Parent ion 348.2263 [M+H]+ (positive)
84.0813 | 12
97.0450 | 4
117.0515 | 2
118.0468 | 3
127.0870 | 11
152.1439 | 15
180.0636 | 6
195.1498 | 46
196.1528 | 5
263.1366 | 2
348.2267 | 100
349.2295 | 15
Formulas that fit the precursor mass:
C12H26FN9O2 (-0.9 ppm), C17H28F3N3O (+1.7 ppm), C17H31F2N3S (-4.8 ppm), C14H29N5O5 (+6.2 ppm), C17H34ClN3S (+8.1 ppm); 17 CHNOPSFCl formulas within 10 ppm
Neutral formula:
C17H28F3N3O
Which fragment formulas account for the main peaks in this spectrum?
195.1498 C11H19N2O+, 180.0636 C7H9F3NO+, 152.1439 C10H18N+, 127.0870 C6H11N2O+, 97.0450 C6H6F+, 84.0813 C5H10N+
What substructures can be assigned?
tertiary amine; urea; piperidine; trifluoromethyl
Top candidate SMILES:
C1CCCC1N1CCC(NC(=O)N2CCC(C(F)(F)F)CC2)CC1
Known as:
N-(1-cyclopentylpiperidin-4-yl)-4-(trifluoromethyl)piperidine-1-carboxamide
Instrument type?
Bruker timsTOF Pro 2
Energy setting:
20/40/60 eV combined
CCS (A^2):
182.2
